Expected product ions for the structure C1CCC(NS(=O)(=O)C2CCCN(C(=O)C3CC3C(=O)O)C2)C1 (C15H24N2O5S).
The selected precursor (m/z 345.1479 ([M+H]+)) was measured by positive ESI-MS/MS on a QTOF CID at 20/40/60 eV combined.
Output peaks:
# s [>30%]
84.081, 178.086, 196.097, 260.059, 327.137
# m [5-30%]
110.060, 113.023, 124.040, 150.091, 259.075, 277.086, 345.148
CCS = 179.8
